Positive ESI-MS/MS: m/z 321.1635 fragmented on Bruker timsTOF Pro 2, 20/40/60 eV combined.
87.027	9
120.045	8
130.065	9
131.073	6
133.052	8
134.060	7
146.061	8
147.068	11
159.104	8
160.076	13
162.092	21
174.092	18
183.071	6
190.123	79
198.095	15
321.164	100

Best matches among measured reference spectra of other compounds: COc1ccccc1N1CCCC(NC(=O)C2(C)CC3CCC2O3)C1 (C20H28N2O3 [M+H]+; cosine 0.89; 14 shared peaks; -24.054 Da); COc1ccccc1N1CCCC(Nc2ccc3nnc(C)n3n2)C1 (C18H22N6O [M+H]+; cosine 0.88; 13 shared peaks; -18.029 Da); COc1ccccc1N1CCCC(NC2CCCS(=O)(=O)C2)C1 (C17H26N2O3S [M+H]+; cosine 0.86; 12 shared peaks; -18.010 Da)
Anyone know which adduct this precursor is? [M+H]+
Possible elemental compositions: C17H24N2O2S (+1.2 ppm), C12H19F3N6O (-3.2 ppm), C14H22F6O (-3.9 ppm), C13H24N2O7 (-6.6 ppm), C8H23F2N6O3P (+7.8 ppm); 34 CHNOPSFCl formulas within 10 ppm
Candidate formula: C17H24N2O2S
Structure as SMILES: COc1ccccc1N1CCCC(NC(=O)C2(SC)CC2)C1
